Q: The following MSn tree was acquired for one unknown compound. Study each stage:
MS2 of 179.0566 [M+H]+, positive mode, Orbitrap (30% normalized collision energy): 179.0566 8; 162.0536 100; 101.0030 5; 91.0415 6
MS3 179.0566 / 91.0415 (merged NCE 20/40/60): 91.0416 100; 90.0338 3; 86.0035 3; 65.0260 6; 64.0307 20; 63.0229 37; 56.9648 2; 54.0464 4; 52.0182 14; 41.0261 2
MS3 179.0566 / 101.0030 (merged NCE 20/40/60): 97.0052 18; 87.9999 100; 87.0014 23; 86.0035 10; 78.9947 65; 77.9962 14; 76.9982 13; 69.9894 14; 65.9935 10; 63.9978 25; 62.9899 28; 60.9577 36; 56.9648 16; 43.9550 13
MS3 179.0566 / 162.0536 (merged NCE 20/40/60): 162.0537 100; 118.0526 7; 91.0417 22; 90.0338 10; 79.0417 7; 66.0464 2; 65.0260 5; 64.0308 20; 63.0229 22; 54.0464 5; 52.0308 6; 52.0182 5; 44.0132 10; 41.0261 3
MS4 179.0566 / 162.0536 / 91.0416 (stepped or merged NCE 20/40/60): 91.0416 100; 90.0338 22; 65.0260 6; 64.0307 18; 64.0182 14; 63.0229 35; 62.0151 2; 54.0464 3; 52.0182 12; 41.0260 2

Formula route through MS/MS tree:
C7H7N4O2+, minus HO gives C7H6N4O+
1. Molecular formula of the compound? C7H6N4O2
2. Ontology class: Triazines / Aminotriazines
3. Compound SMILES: Nc1n[n+]([O-])c2ccccc2[n+]1[O-]
4. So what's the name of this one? Tirapazamine
